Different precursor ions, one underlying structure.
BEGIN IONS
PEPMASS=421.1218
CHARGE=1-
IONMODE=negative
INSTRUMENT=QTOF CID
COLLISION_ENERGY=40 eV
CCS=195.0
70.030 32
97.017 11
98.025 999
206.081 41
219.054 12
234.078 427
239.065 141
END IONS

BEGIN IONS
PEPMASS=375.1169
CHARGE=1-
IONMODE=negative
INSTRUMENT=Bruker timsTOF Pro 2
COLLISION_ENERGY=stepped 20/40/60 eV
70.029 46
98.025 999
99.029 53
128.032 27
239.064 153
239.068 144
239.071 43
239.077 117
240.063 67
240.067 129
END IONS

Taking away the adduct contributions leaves 376.1236 from 421.1218 as [M+HCOO]-, 376.1242 from 375.1169 as [M-H]-.
formula	C19H18F2N2O4
fragments	from the [M-H]- precursor, 239.064 C11H9F2N2O2-; 98.025 C4H4NO2-; 70.029 C3H4NO-
smiles	COc1cc(CNC(=O)C2CC(=O)N(c3cc(F)cc(F)c3)C2)ccc1O
